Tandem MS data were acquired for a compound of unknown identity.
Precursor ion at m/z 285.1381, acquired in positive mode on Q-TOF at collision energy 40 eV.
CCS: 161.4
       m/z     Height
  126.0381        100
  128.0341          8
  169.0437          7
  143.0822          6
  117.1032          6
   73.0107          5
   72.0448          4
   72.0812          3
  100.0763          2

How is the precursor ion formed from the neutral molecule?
[M+H]+
Give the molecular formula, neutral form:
C12H20N4O2S
Inferred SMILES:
Cc1csc(C(C)NC(=O)NC(C)C(=O)N(C)C)n1
